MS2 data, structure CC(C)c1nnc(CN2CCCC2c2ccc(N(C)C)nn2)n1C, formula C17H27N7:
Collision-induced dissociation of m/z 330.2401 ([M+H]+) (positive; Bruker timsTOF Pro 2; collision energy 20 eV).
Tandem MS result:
155.130	3 C7H15N4+
164.119	7 C9H14N3+
167.130	5 C8H15N4+
176.119	12 C10H14N3+
177.117	4
205.145	100 C11H17N4+
330.241	43 C17H28N7+
CCS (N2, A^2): 184.5
